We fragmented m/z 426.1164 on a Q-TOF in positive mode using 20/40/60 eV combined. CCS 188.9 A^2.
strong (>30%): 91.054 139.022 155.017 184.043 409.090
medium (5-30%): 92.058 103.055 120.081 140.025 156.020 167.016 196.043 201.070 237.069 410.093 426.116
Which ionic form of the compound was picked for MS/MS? [M+H]+. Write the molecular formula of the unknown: C18H23N3O5S2. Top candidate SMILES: Cc1ccc(S(=O)(=O)NCCC(=O)NCCc2ccc(S(N)(=O)=O)cc2)cc1. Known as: 3-(4-methylbenzenesulfonamido)-N-[2-(4-sulfamoylphenyl)ethyl]propanamide.
